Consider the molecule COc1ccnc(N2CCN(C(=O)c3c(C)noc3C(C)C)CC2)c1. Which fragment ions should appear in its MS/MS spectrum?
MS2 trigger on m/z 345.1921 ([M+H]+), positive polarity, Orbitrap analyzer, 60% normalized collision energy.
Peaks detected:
152.0706 82
151.0866 15
125.0709 5
84.0807 8
82.0286 100
81.0446 3
71.0490 24
55.0178 5
53.0021 7
43.0542 100
41.0386 80
